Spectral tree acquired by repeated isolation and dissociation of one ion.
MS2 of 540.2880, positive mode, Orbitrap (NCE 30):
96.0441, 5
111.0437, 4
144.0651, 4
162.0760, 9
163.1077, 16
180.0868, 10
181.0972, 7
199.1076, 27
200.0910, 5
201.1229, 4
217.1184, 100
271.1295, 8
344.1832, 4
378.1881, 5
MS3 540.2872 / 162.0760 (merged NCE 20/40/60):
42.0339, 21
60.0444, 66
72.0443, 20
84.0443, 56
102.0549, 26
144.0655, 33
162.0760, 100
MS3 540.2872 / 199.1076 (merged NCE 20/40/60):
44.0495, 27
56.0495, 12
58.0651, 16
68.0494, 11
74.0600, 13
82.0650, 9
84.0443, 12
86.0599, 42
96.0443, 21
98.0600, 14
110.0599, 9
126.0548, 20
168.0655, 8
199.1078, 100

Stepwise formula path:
C21H42N5O11+, minus C15H30N4O7 gives C6H12NO4+
C21H42N5O11+, minus C12H27N3O8 gives C9H15N2O3+
- What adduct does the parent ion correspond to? [M+H]+
- Empirical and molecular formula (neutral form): C21H41N5O11
- Structural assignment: CNC1C(OC2OC(CO)C(N)C(O)C2O)OC2CC(N)C(OC3C(N)CC(N)C(O)C3O)OC2C1O
- Chemical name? apramycin
- Family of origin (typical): Streptomycetaceae
